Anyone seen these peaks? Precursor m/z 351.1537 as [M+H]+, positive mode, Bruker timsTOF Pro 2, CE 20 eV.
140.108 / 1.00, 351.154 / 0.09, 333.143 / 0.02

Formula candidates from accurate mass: C15H27ClF4S (+1.7 ppm), C15H21F3N2O4 (+3.1 ppm), C12H25F3N2O4S (-6.5 ppm); 71 CHNOPSFCl formulas within 10 ppm
Neutral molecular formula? C15H21F3N2O4
Major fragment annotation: 140.108 C8H14NO+
Canonical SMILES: C(N1CC(C(=O)N2CCCCC2CCC(=O)O)CC1=O)C(F)(F)F
Which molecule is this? 3-{1-[5-oxo-1-(2,2,2-trifluoroethyl)pyrrolidine-3-carbonyl]piperidin-2-yl}propanoic acid
